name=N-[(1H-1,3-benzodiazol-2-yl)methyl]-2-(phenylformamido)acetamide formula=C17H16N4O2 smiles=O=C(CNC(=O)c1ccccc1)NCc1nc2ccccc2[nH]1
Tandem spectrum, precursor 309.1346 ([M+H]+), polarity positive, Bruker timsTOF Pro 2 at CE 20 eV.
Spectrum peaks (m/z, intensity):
Major (30-100%): 131.061 [C8H7N2+] 148.088 [C8H10N3+] 309.135 [C17H17N4O2+] | Moderate (5-30%): 105.034 [C7H5O+] 134.060 [C8H8NO+] 161.071 [C9H9N2O+] 162.056 [C9H8NO2+] 197.063 291.124 [C17H15N4O+] | Minor (0-5%): 77.039 [C6H5+]
Ion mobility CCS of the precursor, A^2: 171.9
